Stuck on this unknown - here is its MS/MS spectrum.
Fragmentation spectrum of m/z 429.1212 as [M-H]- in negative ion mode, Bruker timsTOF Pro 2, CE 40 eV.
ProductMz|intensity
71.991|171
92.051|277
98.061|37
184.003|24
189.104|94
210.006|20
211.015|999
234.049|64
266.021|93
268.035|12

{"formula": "C21H20F2N4O2S", "smiles": "CC(C)(NCC(=O)Nc1nc(-c2ccc(F)c(F)c2)cs1)C(=O)Nc1ccccc1", "name": "2-[({[4-(3,4-difluorophenyl)-1,3-thiazol-2-yl]carbamoyl}methyl)amino]-2-methyl-N-phenylpropanamide"}
